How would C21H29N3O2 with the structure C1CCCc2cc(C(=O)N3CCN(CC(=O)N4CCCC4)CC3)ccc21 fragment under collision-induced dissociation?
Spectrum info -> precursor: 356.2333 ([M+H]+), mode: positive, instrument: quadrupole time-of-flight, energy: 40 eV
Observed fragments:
91.054 | 3 [C7H7+]; 131.086 | 7 [C10H11+]; 159.081 | 100 [C11H11O+]; 257.165 | 6 [C16H21N2O+]
Collision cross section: 201.2
